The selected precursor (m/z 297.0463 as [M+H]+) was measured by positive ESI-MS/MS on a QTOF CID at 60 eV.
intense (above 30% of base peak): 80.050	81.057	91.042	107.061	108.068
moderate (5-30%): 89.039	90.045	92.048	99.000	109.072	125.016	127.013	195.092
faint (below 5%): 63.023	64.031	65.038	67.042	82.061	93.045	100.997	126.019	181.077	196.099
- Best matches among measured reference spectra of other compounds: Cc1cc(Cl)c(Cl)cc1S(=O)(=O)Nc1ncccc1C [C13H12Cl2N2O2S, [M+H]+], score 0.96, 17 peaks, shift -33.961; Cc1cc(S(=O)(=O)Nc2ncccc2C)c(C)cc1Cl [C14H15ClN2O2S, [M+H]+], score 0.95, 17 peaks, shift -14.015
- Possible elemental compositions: C13H13ClN2O2S (+1.3 ppm), C7H14F2O8S (+4.3 ppm), C9H6F2N8S (-4.7 ppm), C14H11F2O3P (-8.0 ppm); 72 CHNOPSFCl formulas within 10 ppm
- What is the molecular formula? C13H13ClN2O2S
- Identify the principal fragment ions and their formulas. 108.068 C6H8N2+; 107.061 C6H7N2+; 91.042 C6H5N+; 89.039 C7H5+; 80.050 C5H6N+
- Total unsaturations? 8
- Structure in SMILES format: c1(C)cc(S(=O)(=O)Nc2ncccc2C)ccc1Cl
- Which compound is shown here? 4-chloro-3-methyl-N-(3-methylpyridin-2-yl)benzene-1-sulfonamide
